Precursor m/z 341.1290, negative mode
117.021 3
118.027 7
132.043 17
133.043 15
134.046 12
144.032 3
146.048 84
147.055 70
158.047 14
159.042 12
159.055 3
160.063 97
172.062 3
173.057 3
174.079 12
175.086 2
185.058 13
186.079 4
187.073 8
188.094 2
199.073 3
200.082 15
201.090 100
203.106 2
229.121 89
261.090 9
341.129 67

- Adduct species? [M-H]-
- What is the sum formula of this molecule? C17H19ClN6
- Product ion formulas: 229.121 C11H13N6-; 201.090 C9H9N6-; 160.063 C7H6N5-
- Functional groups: tertiary amine; benzene ring; piperazine; imidazole; pyrimidine; aryl chloride
- Chemical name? 6-{4-[1-(2-chlorophenyl)ethyl]piperazin-1-yl}-7H-purine
- Putative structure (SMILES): CC(c1ccccc1Cl)N1CCN(c2ncnc3nc[nH]c23)CC1
- MS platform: Bruker timsTOF Pro 2
- CE: 40 eV
- Collision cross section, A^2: 187.8
